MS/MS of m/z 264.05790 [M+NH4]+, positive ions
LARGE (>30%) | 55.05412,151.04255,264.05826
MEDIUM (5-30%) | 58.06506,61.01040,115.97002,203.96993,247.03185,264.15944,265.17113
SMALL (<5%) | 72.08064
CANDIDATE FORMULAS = C5H12FN2O4PS (+0.5 ppm), C8H16Cl2O2S (-3.0 ppm), C6H14O6S2 (+3.6 ppm), C9H5F3N2O3 (-4.7 ppm); 17 CHNOPSFCl formulas within 5 ppm
FORMULA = C6H14O6S2
NEUTRAL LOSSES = H3N (ammonia from the adduct) to 247.03185
CLASS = Organic sulfonic acids and derivatives / Organosulfonic acids and derivatives
NAME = busulfan
SMILES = CS(=O)(=O)OCCCCOS(C)(=O)=O
INSTRUMENT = Orbitrap ID-X
COLLISION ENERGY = NCE 15/20/60 merged
